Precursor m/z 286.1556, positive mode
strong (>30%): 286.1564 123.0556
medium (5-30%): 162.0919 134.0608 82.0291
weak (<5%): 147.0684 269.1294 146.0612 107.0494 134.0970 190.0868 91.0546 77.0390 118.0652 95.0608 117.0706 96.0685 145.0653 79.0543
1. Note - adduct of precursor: [M+H]+
2. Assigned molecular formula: C16H19N3O2
3. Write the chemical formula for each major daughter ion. 269.1294 C16H17N2O2+, 162.0919 C10H12NO+, 147.0684 C9H9NO+, 134.0608 C8H8NO+, 123.0556 C6H7N2O+, 82.0291 C4H4NO+
4. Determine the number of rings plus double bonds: 9
5. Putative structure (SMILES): Cc1ccc2c(c1)OC(C)CN2C(=O)c1cn(C)nc1C
6. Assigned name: 4-(1,3-dimethyl-1H-pyrazole-4-carbonyl)-2,7-dimethyl-3,4-dihydro-2H-1,4-benzoxazine
7. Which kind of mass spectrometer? Bruker timsTOF Pro 2
8. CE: stepped 20/40/60 eV
9. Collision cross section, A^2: 169.8
